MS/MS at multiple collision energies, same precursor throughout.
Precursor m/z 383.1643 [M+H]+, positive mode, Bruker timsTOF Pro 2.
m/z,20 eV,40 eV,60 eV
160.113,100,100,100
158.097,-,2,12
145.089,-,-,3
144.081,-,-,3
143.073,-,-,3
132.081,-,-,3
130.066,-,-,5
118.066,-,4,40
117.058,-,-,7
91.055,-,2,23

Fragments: 160.113 C11H14N+; 158.097 C11H12N+; 118.066 C8H8N+; 91.055 C7H7+
Formula: C21H23ClN4O
Smiles: CN(Cc1nnc(-c2ccccc2Cl)o1)Cc1ccccc1N1CCCC1
